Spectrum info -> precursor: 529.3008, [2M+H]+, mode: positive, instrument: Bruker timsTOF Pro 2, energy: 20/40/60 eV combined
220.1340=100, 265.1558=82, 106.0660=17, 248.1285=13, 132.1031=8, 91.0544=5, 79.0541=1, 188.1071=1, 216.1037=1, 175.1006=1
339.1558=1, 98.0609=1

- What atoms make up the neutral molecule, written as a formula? C14H20N2O3
- Which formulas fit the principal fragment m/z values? 265.1558 C14H21N2O3+, 248.1285 C14H18NO3+, 220.1340 C13H18NO2+, 132.1031 C6H14NO2+, 106.0660 C7H8N+
- Which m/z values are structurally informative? 91.0544 = benzyl/tropylium
- Inferred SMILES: O=C(C(N)c1ccccc1)N1CCOC(COC)C1
